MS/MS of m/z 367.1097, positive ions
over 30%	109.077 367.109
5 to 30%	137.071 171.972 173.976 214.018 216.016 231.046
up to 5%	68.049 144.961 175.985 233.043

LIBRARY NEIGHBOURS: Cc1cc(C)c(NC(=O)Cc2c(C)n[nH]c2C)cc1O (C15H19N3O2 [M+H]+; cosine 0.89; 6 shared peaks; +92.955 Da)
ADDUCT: [M+H]+
FORMULA: C17H20Cl2N4O
PRECURSOR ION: C17H21Cl2N4O+
FRAGMENTS: 214.018 C10H10Cl2N+; 171.972 C7H4Cl2N+; 109.077 C6H9N2+
GROUPS: amide; aniline nitrogen; benzene ring; pyrrolidine; pyrazole; aryl chloride
SMILES: c1c(Cl)ccc(N2CCC(NC(=O)Cc3cn(C)nc3C)C2)c1Cl
INSTRUMENT: Bruker timsTOF Pro 2
COLLISION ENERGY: 20/40/60 eV combined
CCS: 188.6
